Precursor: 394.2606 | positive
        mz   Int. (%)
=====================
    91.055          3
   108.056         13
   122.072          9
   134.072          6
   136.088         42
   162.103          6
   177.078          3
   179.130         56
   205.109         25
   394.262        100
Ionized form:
[M+H]+
What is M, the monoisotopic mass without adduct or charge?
393.2529
Formula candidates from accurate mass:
C23H31N5O (+1.2 ppm), C22H35NO5 (+4.6 ppm), C20H37F2NO2S (+5.1 ppm); 24 CHNOPSFCl formulas within 10 ppm
What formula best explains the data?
C23H31N5O
Which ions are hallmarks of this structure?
91.055 = benzyl/tropylium
Rings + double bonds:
11
Substructures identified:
urea, benzene ring
What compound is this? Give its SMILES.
O=C(NCC1(Cc2ccccc2)CCCC1)N1CCCN(c2cccnn2)CC1
Proposed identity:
N-[(1-benzylcyclopentyl)methyl]-4-(pyridazin-3-yl)-1,4-diazepane-1-carboxamide
Which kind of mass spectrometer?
Bruker timsTOF Pro 2
Energy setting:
20/40/60 eV combined
Collision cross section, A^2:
188.4
